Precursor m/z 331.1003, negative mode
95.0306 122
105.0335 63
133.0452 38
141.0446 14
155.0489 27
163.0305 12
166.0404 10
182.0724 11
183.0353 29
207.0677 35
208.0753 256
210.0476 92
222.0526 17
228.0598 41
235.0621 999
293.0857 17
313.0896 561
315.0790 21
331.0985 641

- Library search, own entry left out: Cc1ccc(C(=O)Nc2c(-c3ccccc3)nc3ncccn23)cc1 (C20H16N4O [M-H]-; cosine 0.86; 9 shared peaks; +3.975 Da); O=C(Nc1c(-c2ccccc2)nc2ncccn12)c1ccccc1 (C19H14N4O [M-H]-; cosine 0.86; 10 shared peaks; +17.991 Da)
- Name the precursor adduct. [M-H]-
- Candidate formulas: C19H13FN4O (+0.7 ppm), C9H19F2N4O5P (+4.4 ppm), C10H21FN2O7S (+6.7 ppm), C13H18ClFN4O3 (+7.3 ppm), C12H18FN4O4P (+7.8 ppm); 77 CHNOPSFCl formulas within 10 ppm
- Neutral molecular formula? C19H13FN4O
- Assign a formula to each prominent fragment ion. 313.0896 C19H10FN4-, 235.0621 C13H7N4O-, 95.0306 C6H4F-
- What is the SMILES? c1cc(C(=O)Nc2c(-c3ccccc3)nc3ncccn23)ccc1F
- Instrument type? Bruker timsTOF Pro 2
- CE: 40 eV
- Collision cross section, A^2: 177.7
